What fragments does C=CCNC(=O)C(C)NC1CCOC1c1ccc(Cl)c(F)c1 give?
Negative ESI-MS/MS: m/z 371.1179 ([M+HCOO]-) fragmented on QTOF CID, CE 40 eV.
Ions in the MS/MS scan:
MAJOR:
127.0873 [C6H11N2O-],128.9911 [C6H3ClF-]
MODERATE:
82.0652 [C5H8N-],108.9844 [C6H2Cl-],166.0520
MINOR:
110.0600 [C6H8NO-],164.0308
Ion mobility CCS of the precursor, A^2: 183.7
